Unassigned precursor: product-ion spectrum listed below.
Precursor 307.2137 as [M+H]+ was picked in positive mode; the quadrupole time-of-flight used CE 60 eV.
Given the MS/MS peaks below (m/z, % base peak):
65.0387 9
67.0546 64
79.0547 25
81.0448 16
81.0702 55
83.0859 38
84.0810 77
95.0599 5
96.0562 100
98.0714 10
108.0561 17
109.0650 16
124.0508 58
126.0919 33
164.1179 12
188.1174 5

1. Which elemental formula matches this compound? C16H26N4O2
2. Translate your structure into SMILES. Cn1cc(NC(=O)C2(CC(=O)NC(C)(C)C)CCCC2)cn1
